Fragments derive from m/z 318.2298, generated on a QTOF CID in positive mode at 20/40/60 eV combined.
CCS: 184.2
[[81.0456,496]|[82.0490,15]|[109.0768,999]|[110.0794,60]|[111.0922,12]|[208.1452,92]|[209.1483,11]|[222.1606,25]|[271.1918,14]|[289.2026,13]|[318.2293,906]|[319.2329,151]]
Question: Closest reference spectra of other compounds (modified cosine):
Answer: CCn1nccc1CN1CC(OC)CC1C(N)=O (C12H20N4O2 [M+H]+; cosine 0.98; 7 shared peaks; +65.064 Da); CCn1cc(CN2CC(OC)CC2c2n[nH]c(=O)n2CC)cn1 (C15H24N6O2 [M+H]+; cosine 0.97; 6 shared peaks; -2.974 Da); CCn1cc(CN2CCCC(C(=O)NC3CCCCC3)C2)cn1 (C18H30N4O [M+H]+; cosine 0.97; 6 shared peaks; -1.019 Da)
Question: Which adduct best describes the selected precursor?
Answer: [M+H]+
Question: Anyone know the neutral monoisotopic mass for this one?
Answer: 317.2216
Question: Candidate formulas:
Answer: C16H32ClN3O (-2.7 ppm), C17H27N5O (+3.0 ppm), C14H31N5OS (-7.6 ppm); 8 CHNOPSFCl formulas within 10 ppm
Question: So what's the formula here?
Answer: C17H27N5O
Question: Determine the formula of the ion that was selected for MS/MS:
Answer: C17H28N5O+
Question: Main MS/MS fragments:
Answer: 208.1452 C11H18N3O+, 109.0768 C6H9N2+, 81.0456 C4H5N2+
Question: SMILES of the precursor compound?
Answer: CCn1nccc1CN1CC(CO)C(c2cnn(C(C)C)c2)C1
Question: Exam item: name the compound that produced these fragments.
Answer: [(3S,4R)-1-[(1-ethyl-1H-pyrazol-5-yl)methyl]-4-[1-(propan-2-yl)-1H-pyrazol-4-yl]pyrrolidin-3-yl]methanol
